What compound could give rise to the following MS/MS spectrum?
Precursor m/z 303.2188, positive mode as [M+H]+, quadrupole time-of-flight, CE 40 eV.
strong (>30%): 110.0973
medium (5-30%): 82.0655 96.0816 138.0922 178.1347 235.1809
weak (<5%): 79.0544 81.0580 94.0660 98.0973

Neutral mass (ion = [M+H]+): 303.2188 - 1.0073 = 302.2115 Da.
Candidates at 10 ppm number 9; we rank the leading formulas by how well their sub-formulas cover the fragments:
C17H26N4O +2.9 ppm, 100%
C14H27FN4O2 -0.9 ppm, 96%
C15H31N2O2P -2.6 ppm, 96%
C10H23FN10 +8.0 ppm, 93%
Assigned: C17H26N4O; ppm error +2.9; rings + double bonds 7.
Working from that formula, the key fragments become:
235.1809 C14H23N2O+, loss of C3H4N2
178.1347 C10H16N3+, loss of C7H11NO
138.0922 C8H12NO+, loss of C9H15N3
110.0973 C7H12N+, loss of C10H15N3O
96.0816 C6H10N+, loss of C11H17N3O
82.0655 C5H8N+, loss of C12H19N3O
Substructures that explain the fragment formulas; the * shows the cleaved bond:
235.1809 *CC1CCCCN1Cc1ncc(C(C)(C)C)o1
178.1347 *CN1CCCCC1Cn1cccn1
138.0922 *Cc1ncc(C(C)(C)C)o1
110.0973 *CC1CCCCN1C*
Formula C17H26N4O - structure CC(C)(C)c1cnc(CN2CCCCC2Cn2cccn2)o1.
